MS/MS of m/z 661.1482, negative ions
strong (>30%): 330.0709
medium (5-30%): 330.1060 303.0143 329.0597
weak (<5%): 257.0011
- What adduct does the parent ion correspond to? [2M-H]-
- What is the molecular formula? C16H14FN3O2S
- Which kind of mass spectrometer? Bruker timsTOF Pro 2
- CE: 20 eV
